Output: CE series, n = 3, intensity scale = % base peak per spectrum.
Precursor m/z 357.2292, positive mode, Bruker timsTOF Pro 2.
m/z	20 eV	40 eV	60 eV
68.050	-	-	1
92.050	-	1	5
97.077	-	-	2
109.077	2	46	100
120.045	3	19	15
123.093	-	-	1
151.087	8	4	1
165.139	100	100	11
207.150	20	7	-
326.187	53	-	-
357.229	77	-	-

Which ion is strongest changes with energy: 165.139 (C10H17N2+) at the low end, 109.077 (C6H9N2+) at the high end.
- Selected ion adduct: [M+H]+
- Fragmentation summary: 326.187 C19H24N3O2+; 207.150 C12H19N2O+; 165.139 C10H17N2+; 120.045 C7H6NO+; 109.077 C6H9N2+
- What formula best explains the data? C20H28N4O2
- Elucidated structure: CNC(=O)c1ccccc1NC(=O)CCc1c(C)nn(CC(C)C)c1C
- So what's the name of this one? 2-{3-[3,5-dimethyl-1-(2-methylpropyl)-1H-pyrazol-4-yl]propanamido}-N-methylbenzamide
